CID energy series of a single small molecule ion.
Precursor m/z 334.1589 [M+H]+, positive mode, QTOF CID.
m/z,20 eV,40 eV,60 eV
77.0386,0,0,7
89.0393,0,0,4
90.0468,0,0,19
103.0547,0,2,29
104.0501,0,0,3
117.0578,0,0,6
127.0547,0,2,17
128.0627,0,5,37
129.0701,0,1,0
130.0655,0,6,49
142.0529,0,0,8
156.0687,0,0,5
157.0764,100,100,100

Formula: C17H23N3O2S
Smiles: CC(C(=O)NC(C)(C)C)S(=O)Cc1ccc(-n2cccn2)cc1
